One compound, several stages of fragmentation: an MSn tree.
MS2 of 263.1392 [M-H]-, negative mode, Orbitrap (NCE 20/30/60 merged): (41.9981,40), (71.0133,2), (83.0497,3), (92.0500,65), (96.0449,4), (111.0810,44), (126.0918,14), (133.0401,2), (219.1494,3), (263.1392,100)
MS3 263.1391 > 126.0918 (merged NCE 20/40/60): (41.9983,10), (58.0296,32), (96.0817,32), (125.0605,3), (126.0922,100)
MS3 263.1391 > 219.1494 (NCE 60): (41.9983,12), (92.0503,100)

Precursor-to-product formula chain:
C14H19N2O3- -(C7H7NO2)-> C7H12NO-
C14H19N2O3- -(CO2)-> C13H19N2O-
Formula: C14H20N2O3
Smiles: O=C(CCCCCCC(=O)Nc1ccccc1)NO
Name: Vorinostat
